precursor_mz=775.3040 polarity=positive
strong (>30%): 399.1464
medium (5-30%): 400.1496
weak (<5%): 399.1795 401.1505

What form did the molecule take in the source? [2M+Na]+. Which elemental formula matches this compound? C18H24N4O3S. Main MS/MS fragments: 399.1464 C18H24N4NaO3S+. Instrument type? Bruker timsTOF Pro 2. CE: 20/40/60 eV combined. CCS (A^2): 280.7.
